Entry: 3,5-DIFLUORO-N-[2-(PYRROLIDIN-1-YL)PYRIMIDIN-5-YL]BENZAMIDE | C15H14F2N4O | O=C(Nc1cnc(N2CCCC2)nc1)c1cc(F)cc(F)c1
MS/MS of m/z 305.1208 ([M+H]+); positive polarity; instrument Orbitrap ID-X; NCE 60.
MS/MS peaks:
major (> 30 %): 124.050, 141.014, 263.074. moderate (5–30 %): 55.054, 69.044, 96.055, 123.066, 164.082, 303.106, 305.121. minor (≤ 5 %): 97.039, 138.102, 149.045, 164.106, 209.052, 234.047, 251.074.
